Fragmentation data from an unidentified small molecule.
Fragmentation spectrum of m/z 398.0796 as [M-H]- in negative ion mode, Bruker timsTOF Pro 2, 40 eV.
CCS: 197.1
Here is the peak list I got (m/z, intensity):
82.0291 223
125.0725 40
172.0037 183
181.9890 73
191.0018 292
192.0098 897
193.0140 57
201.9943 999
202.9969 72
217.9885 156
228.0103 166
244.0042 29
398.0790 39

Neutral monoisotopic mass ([M-H]-): 398.0796 + 1.0073 = 399.0869 Da
Formula: C17H16F3N3O3S, +1.1 ppm, RDBE 10 (one of 192 candidates at 10 ppm).
Major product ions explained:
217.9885 C11H2F2NS-, loss of C6H13FN2O3
201.9943 C8H3F3NS-, loss of C9H12N2O3
192.0098 C7H5F3NS-, loss of C10H10N2O3
172.0037 C7H4F2NS-, loss of C10H11FN2O3
82.0291 C4H4NO-, loss of C13H11F3N2O2S
Which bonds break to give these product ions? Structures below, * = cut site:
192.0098 *Nc1cc(C(F)(F)F)ccc1S*
82.0291 *c1cc(C)on1
Our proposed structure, Cc1cc(CN(C)C(=O)CC2Sc3ccc(C(F)(F)F)cc3NC2=O)no1, matches the formula C17H16F3N3O3S.
